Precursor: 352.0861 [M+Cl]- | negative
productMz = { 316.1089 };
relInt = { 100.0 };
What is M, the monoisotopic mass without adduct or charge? 317.1164. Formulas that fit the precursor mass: C8H20FN5O5S (-0.7 ppm), C19H15N3O2 (+0.9 ppm), C12H15N9S (-1.3 ppm), C11H25ClNO5P (+2.6 ppm), C10H21ClFN3O5 (+4.2 ppm); 28 CHNOPSFCl formulas within 5 ppm. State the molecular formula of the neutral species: C19H15N3O2. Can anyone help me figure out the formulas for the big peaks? 316.1089 C19H14N3O2-. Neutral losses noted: ClH (hydrogen chloride) to 316.1089. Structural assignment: c1ccccc1C(NC(=O)c1ccco1)c1nc2ccccc2[nH]1. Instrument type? Orbitrap ID-X. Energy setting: 15% (normalized).
